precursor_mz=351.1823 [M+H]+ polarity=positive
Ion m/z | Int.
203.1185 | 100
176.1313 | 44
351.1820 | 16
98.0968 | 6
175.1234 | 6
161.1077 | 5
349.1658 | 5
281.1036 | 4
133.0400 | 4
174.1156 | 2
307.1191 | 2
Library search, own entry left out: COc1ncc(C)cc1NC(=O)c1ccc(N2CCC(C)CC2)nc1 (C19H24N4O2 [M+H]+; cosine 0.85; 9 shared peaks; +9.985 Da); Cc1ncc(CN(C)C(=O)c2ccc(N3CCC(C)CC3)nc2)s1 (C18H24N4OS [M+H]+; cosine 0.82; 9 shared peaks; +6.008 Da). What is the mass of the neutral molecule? 350.1743. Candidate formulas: C15H25F3N4S (-0.5 ppm), C20H22N4O2 (+2.1 ppm), C14H24F2N4O4 (-4.4 ppm), C12H27ClN8S (-5.0 ppm), C18H32Cl2O2 (-8.3 ppm); 47 CHNOPSFCl formulas within 10 ppm. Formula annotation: C20H22N4O2. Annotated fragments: 281.1036 C15H13N4O2+; 176.1313 C11H16N2+; 175.1234 C11H15N2+; 161.1077 C10H13N2+; 98.0968 C6H12N+. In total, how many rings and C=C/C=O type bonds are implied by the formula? 12. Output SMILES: COc1ccccc1-c1noc(-c2ccc(N3CCC(C)CC3)nc2)n1. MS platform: Bruker timsTOF Pro 2. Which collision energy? 40 eV. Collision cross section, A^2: 196.4.
